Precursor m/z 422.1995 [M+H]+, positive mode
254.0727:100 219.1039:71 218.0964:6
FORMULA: C25H28ClN3O
NAME: 1-({1-[(3-CHLOROPHENYL)METHYL]-1H-INDOL-2-YL}METHYL)-N-CYCLOPROPYLPIPERIDINE-4-CARBOXAMIDE
SMILES: O=C(NC1CC1)C1CCN(Cc2cc3ccccc3n2Cc2cccc(Cl)c2)CC1
INSTRUMENT: Orbitrap ID-X
COLLISION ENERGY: NCE 30%
